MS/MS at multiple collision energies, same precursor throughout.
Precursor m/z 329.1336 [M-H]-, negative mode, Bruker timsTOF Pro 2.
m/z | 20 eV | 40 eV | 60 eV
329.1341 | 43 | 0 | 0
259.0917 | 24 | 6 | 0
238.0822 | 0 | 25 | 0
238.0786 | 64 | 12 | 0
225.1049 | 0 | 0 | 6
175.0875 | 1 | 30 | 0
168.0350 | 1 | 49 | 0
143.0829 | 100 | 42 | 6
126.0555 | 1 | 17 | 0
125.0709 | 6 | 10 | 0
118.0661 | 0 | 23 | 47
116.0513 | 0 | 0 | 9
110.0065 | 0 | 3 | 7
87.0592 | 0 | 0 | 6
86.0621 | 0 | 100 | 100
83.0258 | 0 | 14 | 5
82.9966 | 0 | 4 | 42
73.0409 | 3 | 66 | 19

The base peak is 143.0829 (C6H11N2O2-) when the collision energy is low and 86.0621 (C4H8NO-) when it is high.
Annotated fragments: 259.0917 C14H15N2OS-; 238.0786 C11H14N2O2S-; 175.0875 C10H11N2O-; 168.0350 C7H8N2OS-; 143.0829 C6H11N2O2-; 126.0555 C6H8NO2-; 118.0661 C8H8N-; 86.0621 C4H8NO-. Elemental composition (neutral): C18H22N2O2S. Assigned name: N-({[2-phenyl-1-(thiophen-2-yl)ethyl]carbamoyl}methyl)butanamide. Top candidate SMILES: CCCC(=O)NCC(=O)NC(Cc1ccccc1)c1cccs1.
